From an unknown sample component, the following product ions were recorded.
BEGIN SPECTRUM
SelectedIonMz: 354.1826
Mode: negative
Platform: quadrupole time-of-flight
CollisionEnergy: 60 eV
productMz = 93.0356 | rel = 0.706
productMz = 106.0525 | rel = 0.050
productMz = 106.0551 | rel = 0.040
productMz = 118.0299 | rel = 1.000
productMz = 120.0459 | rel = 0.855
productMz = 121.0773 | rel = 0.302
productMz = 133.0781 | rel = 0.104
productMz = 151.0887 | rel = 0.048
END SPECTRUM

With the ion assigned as [M-H]-, the free molecule has mass 354.1826 + 1.0073 = 355.1899.
formula_candidates=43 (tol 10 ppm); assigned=C20H25N3O3; error=+0.8 ppm; rdbe=10
Interpreting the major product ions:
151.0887 C8H11N2O-, loss of C12H13NO2
133.0781 C8H9N2-, loss of C12H15NO3
121.0773 C7H9N2-, loss of C13H15NO3
120.0459 C7H6NO-, loss of C13H18N2O2
118.0299 C7H4NO-, loss of C13H20N2O2
106.0551 C6H6N2-, loss of C14H18NO3
93.0356 C6H5O-, loss of C14H19N3O2
Explained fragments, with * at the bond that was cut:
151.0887 *c1c[nH]nc1C1CCOCC1
93.0356 *Oc1ccccc1*
Structure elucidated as c1(C(=O)NC2CC(C)(C)Oc3ccccc32)c[nH]nc1C1CCOCC1; its formula is C20H25N3O3.
